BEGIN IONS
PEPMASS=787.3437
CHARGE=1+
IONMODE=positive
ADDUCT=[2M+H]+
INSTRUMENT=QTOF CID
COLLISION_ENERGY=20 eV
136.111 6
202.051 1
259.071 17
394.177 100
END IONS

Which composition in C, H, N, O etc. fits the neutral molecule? C22H23N3O4
Groups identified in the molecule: amide; imide; benzene ring
In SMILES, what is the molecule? Cc1cc(C)c(NC(=O)CNC(=O)C(C)N2C(=O)c3ccccc3C2=O)c(C)c1
